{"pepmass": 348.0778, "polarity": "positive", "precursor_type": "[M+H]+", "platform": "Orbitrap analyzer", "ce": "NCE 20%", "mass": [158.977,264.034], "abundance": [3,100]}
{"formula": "C16H15Cl2N5", "rdbe": "11", "smiles": "Clc1cccc(Cl)c1CNc1ccc(CNc2ncn[nH]2)cc1"}
